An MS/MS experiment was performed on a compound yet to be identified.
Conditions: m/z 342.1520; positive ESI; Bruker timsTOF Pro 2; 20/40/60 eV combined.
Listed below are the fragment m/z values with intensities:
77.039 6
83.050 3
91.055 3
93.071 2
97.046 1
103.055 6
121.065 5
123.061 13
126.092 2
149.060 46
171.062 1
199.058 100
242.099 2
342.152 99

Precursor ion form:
[M+H]+
If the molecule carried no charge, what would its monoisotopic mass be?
341.1439
Precursor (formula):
C17H22F2NO4+
Major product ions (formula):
199.058 C10H9F2O2+; 123.061 C8H8F+; 121.065 C8H9O+; 103.055 C8H7+
What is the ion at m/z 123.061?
C8H8F+
Fragment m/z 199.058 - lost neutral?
C7H13NO2
Formula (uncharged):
C17H21F2NO4
Ring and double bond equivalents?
7
Can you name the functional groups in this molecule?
amide; benzene ring; morpholine
Compound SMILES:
Cc1cc(C(=O)N2CCOCC23CCOC3)cc(C)c1OC(F)F
